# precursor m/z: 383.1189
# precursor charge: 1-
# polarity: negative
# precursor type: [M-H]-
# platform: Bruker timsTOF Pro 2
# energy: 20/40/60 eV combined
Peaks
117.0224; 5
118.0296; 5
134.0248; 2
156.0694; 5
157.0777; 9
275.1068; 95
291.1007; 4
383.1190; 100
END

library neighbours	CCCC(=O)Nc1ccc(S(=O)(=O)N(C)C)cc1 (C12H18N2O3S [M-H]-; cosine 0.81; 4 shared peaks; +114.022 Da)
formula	C19H20N4O3S
fragments	157.0777 C10H9N2-, 118.0296 C7H4NO-
groups	amide; sulfonamide; benzene ring
smiles	Cc1nc2ccc(C(=O)Nc3ccc(S(=O)(=O)N(C)C)cc3)cc2nc1C
name	N-[4-(dimethylsulfamoyl)phenyl]-2,3-dimethylquinoxaline-6-carboxamide
